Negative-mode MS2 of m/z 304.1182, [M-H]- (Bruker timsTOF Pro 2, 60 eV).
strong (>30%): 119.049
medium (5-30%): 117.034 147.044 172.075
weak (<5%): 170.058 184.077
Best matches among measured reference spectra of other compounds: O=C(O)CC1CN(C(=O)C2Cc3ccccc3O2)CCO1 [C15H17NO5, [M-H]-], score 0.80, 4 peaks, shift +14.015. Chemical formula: C16H19NO5. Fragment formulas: 147.044 C9H7O2-, 119.049 C8H7O-, 117.034 C8H5O-. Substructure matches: carboxylic acid; methoxy; tertiary amine; benzene ring; morpholine; furan. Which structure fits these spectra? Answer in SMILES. COCC1COCCN1Cc1c(C(=O)O)oc2ccccc12.
